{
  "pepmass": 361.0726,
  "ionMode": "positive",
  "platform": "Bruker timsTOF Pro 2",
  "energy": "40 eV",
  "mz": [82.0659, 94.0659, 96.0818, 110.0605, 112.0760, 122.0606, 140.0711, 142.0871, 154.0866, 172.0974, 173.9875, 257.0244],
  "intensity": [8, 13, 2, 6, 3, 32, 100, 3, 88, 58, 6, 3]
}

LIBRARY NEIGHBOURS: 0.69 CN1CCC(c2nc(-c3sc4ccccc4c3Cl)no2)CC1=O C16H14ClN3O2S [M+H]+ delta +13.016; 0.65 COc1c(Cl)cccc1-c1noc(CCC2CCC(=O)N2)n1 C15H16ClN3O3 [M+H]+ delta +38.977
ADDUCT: [M+H]+
NEUTRAL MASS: 360.0644
FORMULA: C15H18Cl2N2O4
FRAGMENTS: 172.0974 C8H14NO3+; 154.0866 C8H12NO2+; 140.0711 C7H10NO2+
NAME: methyl 1-{[(2,5-dichlorophenyl)carbamoyl]methyl}-5-hydroxypiperidine-3-carboxylate
SMILES: COC(=O)C1CC(O)CN(CC(=O)Nc2cc(Cl)ccc2Cl)C1
